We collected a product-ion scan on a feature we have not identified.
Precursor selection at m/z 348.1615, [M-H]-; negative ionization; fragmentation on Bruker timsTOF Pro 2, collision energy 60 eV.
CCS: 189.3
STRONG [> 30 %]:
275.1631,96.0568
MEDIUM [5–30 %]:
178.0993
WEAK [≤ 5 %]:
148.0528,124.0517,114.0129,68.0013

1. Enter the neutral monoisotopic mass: 349.1685
2. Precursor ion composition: C15H22N7OS-
3. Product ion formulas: 178.0993 C9H12N3O-; 96.0568 C4H6N3-
4. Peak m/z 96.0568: C4H6N3-
5. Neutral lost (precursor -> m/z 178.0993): C6H10N4S
6. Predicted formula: C15H23N7OS
7. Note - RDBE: 8
8. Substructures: amide, tertiary amine, piperidine
9. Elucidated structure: C(C(=O)Nc1nnc(C)s1)N1CCCC(Cn2nc(C)nc2C)C1
